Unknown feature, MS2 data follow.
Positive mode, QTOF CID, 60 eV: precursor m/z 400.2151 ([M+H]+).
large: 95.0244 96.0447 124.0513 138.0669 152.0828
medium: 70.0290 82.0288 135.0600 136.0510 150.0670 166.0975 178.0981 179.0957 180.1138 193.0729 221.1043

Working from [M+H]+: M = 400.2151 - 1.0073 = 399.2078 Da.
10 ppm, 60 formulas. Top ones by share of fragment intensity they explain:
C18H27F2N5O3 -0.9 ppm, 100%
C21H26FN5O2 +1.9 ppm, 100%
C19H31FN3O3P -2.2 ppm, 100%
C16H29N7O3S +6.4 ppm, 100%
Fragment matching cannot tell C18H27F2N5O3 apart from C21H26FN5O2; the correct formula is C21H26FN5O2 (+1.9 ppm, RDBE 11).
Explained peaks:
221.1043 C10H13N4O2+, loss of C11H14FN
166.0975 C8H12N3O+, loss of C13H15FN2O
136.0510 C6H6N3O+, loss of C15H21FN2O
135.0600 C9H8F+, loss of C12H19N5O2
96.0447 C5H6NO+, loss of C16H21FN4O
95.0244 C4H3N2O+, loss of C17H24FN3O
82.0288 C4H4NO+, loss of C17H23FN4O
70.0290 C3H4NO+, loss of C18H23FN4O
In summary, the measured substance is CCOc1ccnc(N2CCCN(C(=O)NC3CC3c3ccc(F)cc3)CC2)n1, of composition C21H26FN5O2.
